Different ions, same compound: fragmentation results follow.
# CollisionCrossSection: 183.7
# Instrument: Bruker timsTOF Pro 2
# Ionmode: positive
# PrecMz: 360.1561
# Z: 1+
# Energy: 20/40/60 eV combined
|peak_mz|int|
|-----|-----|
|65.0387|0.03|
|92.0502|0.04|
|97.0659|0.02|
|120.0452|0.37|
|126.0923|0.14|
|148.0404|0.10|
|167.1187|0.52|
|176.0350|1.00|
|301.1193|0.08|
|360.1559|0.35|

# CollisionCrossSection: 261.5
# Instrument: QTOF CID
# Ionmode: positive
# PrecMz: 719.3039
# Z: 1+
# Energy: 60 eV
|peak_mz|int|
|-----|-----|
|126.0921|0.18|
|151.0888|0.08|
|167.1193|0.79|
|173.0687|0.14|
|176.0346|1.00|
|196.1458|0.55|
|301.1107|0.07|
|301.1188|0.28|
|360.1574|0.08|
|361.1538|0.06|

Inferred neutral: 359.1488 from 360.1561 as [M+H]+, 359.1483 from 719.3039 as [2M+H]+
Question: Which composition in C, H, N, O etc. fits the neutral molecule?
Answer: C18H21N3O5
Question: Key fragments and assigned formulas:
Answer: from the [M+H]+ precursor, 176.0350 C9H6NO3+, 167.1187 C9H15N2O+, 148.0404 C8H6NO2+, 126.0923 C7H12NO+, 120.0452 C7H6NO+
Question: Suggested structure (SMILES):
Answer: C1COCC2CN(C(=O)c3cccc4c3oc(=O)n4C)CC12C(=O)NC
